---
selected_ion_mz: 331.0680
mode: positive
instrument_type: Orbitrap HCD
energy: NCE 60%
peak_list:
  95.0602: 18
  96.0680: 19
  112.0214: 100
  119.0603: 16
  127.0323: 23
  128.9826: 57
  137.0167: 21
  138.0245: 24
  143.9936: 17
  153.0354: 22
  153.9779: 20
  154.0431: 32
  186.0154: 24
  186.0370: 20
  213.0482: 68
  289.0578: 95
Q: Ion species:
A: [M+H]+
Q: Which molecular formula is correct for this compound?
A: C15H14N4OS2
Q: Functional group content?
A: amide; aniline nitrogen; benzene ring; thiazole
Q: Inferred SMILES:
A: CC(=O)Nc1nc(C)c(-c2csc(Nc3ccccc3)n2)s1
